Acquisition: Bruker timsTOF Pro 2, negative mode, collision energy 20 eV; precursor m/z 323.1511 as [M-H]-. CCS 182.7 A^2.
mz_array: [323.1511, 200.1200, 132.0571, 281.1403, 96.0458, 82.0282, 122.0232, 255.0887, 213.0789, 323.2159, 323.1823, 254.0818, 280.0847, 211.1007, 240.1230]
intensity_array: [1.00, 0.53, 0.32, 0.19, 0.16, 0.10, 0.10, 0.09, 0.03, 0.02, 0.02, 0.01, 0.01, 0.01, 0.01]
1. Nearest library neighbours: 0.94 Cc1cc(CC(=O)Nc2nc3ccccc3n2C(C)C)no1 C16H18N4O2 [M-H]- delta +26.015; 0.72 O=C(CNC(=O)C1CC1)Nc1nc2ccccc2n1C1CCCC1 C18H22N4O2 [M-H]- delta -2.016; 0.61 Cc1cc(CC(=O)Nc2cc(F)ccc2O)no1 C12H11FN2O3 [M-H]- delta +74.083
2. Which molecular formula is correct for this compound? C18H20N4O2
3. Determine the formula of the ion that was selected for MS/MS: C18H19N4O2-
4. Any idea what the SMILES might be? Cc1cc(CC(=O)Nc2nc3ccccc3n2C2CCCC2)no1
5. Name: N-(1-cyclopentyl-1H-1,3-benzodiazol-2-yl)-2-(5-methyl-1,2-oxazol-3-yl)acetamide
